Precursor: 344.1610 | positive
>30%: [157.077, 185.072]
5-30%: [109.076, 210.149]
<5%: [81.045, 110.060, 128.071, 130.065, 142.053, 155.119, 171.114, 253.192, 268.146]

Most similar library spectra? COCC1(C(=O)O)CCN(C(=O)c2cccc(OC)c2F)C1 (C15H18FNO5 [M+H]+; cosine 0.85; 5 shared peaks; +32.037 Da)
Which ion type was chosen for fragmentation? [M+H]+
Calculate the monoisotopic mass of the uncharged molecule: 343.1532
Which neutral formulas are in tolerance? C18H21N3O4 (+1.5 ppm), C19H17N7 (-2.4 ppm), C21H23ClFN (+10.0 ppm); 52 CHNOPSFCl formulas within 10 ppm
From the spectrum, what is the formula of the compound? C18H21N3O4
Give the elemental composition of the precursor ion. C18H22N3O4+
Exercise: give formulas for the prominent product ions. 185.072 C11H9N2O+, 157.077 C10H9N2+
Tentative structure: COCC1(C(=O)O)CCN(C(=O)c2ccc3nc(C)c(C)nc3c2)C1
Which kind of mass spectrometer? Bruker timsTOF Pro 2
Collision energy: 40 eV
CCS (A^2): 185.1
